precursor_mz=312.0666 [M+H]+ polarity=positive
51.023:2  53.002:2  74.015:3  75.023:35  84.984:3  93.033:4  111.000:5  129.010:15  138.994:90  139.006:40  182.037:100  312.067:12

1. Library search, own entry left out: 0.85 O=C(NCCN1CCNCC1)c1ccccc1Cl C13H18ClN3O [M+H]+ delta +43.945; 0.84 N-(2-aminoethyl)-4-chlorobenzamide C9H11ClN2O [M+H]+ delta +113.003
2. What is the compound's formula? C14H15Cl2N3O
3. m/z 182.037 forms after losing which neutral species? C5H7ClN2
4. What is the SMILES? Cc1nn(CCNC(=O)c2ccccc2Cl)c(C)c1Cl
5. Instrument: Orbitrap ID-X, MSn scans merged into one pseudo-MS2
6. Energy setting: stepped or merged NCE 20/30/40/60
